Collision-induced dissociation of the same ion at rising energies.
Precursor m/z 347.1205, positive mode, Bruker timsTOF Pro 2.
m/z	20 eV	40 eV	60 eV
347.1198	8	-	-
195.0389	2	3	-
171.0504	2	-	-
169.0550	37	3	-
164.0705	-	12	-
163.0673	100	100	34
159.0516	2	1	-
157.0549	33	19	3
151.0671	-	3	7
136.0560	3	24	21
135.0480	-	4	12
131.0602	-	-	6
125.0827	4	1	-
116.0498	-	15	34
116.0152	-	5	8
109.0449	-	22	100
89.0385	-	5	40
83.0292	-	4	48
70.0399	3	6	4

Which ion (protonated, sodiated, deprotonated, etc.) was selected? [M+H]+. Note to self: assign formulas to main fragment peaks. 169.0550 C6H9N4S+; 157.0549 C5H9N4S+; 109.0449 C7H6F+; 89.0385 C7H5+. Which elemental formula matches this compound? C14H15FN8S. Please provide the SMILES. c1(CSc2nnc(N)n2C2CC2)nnnn1-c1cc(C)ccc1F.
